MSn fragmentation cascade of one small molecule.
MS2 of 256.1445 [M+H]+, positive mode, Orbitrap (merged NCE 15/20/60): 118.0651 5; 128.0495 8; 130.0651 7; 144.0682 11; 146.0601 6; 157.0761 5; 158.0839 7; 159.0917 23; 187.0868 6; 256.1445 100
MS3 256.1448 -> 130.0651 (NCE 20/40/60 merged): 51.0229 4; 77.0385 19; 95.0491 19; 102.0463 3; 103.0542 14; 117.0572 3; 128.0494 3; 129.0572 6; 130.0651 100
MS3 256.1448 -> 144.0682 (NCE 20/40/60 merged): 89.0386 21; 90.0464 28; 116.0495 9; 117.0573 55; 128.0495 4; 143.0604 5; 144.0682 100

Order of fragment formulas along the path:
C15H18N3O+ -(C6H10N2O)-> C9H8N+
C15H18N3O+ -(C6H10NO)-> C9H8N2+
Question: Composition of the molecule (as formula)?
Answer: C15H17N3O
Question: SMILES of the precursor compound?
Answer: CNc1cc(C(=O)N2CCCC2)c2ccccc2n1
